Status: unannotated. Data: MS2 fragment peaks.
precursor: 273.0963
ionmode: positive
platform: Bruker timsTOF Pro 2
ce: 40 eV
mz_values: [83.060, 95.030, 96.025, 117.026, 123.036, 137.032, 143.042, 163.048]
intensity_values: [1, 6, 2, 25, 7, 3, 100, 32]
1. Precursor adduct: [M+H]+
2. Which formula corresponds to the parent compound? C11H11F3N4O
3. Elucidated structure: CC(c1nc(C2CC2)no1)n1ccc(C(F)(F)F)n1
